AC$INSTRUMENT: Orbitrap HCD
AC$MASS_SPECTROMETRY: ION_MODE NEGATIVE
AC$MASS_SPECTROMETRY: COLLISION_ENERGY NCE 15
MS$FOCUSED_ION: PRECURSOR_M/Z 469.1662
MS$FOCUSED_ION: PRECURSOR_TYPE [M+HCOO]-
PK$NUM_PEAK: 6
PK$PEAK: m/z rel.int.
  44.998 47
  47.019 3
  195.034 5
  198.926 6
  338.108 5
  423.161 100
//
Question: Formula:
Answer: C21H24N6O2S
Question: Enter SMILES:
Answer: O=C(NCCc1c[nH]c2ccccc12)C1CCCN1c1nnc(N2CCCC2=O)s1
